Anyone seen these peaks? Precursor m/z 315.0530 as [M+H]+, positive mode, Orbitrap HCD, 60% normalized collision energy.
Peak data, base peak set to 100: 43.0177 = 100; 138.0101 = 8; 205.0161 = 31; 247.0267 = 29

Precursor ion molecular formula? C16H12ClN2O3+
The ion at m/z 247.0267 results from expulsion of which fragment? C4H4O
Neutral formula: C16H11ClN2O3
Index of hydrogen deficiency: 12
SMILES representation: C(=O)(c1ccco1)c1cn(-c2ccc(Cl)cc2)nc1C(C)=O
